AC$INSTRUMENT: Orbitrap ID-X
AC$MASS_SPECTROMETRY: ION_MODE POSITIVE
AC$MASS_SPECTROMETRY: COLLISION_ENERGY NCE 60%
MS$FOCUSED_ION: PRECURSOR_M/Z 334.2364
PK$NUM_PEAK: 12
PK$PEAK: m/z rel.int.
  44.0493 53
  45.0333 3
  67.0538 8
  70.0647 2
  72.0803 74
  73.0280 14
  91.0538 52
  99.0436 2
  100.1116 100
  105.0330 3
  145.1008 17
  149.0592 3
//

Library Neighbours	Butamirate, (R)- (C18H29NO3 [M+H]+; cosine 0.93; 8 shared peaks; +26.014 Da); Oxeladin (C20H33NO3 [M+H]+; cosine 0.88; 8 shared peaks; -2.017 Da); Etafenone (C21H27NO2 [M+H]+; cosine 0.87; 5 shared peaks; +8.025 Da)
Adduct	[M+H]+
Formula	C20H31NO3
Class	Benzenoids > Benzene and substituted derivatives
Smiles	CCN(CC)CCOCCOC(=O)C1(c2ccccc2)CCCC1
Name	carbetapentane
